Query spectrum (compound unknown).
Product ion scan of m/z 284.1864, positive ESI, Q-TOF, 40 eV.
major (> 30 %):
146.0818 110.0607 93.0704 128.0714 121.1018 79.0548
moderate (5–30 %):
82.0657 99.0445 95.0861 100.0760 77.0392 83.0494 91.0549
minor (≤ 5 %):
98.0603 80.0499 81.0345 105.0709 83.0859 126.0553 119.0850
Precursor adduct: [M+H]+. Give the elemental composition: C15H25NO4. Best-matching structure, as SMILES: N1(C(=O)CCCC2CCCC2)CCC(O)(C(=O)O)CC1.
